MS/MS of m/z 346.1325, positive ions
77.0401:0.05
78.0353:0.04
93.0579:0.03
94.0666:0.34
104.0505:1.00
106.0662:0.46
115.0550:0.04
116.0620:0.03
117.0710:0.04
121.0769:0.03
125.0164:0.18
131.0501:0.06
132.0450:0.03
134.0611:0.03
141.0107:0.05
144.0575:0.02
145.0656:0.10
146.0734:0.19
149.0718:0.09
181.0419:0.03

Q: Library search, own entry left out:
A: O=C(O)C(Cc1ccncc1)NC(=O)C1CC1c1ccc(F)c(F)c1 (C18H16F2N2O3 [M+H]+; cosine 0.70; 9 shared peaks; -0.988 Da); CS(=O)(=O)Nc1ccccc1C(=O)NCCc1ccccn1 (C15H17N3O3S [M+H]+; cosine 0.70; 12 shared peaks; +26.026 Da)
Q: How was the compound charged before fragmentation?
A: [M+H]+
Q: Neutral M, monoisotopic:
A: 345.1244
Q: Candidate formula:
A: C18H20ClN3O2
Q: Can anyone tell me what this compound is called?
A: (2S)-2-amino-N-(8-chloro-2,3,4,5-tetrahydro-1-benzoxepin-5-yl)-3-(pyridin-4-yl)propanamide
Q: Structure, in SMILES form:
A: NC(Cc1ccncc1)C(=O)NC1CCCOc2cc(Cl)ccc21
Q: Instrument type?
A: Bruker timsTOF Pro 2
Q: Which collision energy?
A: 60 eV
Q: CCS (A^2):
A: 172.7
